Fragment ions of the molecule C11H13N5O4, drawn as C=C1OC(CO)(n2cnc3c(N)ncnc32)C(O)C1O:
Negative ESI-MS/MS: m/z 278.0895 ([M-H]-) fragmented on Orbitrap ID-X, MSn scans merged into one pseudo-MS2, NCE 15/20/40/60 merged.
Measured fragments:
65.0145 ... 6%; 92.0255 ... 10%; 107.0364 ... 33%; 134.0470 ... 100% = C5H4N5-
